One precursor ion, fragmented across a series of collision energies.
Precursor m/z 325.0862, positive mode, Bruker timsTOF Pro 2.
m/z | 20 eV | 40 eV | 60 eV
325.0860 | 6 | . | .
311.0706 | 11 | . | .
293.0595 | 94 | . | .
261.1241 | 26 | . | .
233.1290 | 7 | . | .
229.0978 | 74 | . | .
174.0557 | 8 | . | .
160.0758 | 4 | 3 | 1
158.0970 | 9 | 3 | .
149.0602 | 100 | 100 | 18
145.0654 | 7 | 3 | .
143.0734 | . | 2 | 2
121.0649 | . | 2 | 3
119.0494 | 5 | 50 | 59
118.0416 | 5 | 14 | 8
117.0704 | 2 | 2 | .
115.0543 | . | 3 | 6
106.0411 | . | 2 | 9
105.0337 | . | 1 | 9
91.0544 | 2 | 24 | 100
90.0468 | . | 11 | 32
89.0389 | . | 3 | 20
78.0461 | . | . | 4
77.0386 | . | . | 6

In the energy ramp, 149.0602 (C9H9O2+) starts as the base peak and 91.0544 (C7H7+) ends as it.
Question: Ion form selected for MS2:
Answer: [M+H]+
Question: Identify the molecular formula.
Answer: C14H16N2O5S
Question: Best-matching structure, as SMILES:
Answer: c1c(CS(=O)(=O)Nc2onc(C)c2C)cccc1C(=O)OC
Question: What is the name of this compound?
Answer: methyl 3-{[(3,4-dimethyl-1,2-oxazol-5-yl)sulfamoyl]methyl}benzoate
